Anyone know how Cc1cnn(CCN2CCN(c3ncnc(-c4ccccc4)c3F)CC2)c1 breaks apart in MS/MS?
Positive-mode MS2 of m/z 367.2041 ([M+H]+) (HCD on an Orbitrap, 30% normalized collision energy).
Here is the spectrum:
strong (>30%): 216.093 [C12H11FN3+] 242.109 [C14H13FN3+] 285.151 [C16H18FN4+] 367.203 [C20H24FN6+]
weak (<5%): 70.065 [C4H8N+] 96.081 [C6H10N+] 174.128 265.145 [C16H17N4+]
